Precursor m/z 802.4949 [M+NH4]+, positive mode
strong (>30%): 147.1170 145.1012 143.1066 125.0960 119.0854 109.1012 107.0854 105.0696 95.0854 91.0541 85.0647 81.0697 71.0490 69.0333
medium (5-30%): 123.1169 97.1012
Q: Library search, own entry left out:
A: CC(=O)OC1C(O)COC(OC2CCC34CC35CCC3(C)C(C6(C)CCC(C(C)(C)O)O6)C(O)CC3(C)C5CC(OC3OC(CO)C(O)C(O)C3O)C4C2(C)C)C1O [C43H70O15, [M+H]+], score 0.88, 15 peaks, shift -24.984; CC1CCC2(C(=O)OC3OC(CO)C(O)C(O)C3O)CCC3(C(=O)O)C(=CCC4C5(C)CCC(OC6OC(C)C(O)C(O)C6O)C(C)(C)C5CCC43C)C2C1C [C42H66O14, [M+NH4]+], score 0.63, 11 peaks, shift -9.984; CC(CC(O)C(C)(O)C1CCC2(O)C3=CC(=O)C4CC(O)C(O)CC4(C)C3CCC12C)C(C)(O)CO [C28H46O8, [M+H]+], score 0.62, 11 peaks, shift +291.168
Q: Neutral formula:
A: C41H68O14
Q: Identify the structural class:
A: Lipids and lipid-like molecules > Steroids and steroid derivatives > Steroidal glycosides
Q: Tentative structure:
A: CC(C)(O)C1CCC(C)(C2C(O)CC3(C)C4CC(O)C5C(C)(C)C(OC6OCC(O)C(O)C6OC6OC(CO)C(O)C(O)C6O)CCC56CC46CCC23C)O1
Q: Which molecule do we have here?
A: Astragaloside III
Q: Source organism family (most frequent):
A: Fabaceae
Q: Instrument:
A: Orbitrap ID-X
Q: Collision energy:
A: NCE 60%
